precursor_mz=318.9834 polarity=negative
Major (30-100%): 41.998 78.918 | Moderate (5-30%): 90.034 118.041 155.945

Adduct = [M-H]-
Neutral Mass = 319.9909
Formula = C12H9BrN4O2
Precursor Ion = C12H8BrN4O2-
Diagnostic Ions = 78.918 = bromide, 41.998 = cyanate
Smiles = O=C(NNC(=O)c1cncc(Br)c1)c1cccnc1
Instrument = Orbitrap ID-X
Collision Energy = NCE 60%
